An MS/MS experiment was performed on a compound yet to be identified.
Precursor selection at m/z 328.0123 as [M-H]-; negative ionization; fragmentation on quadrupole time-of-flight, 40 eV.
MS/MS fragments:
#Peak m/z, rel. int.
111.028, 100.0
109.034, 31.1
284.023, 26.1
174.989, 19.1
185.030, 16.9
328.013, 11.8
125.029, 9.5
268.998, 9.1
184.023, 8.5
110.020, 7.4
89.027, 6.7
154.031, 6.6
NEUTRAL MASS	329.0192
FORMULA	C13H12FNO4S2
SMILES	CCc1ccc(S(=O)(=O)Nc2cc(C(=O)O)ccc2F)s1
NAME	3-(5-ethylthiophene-2-sulfonamido)-4-fluorobenzoic acid
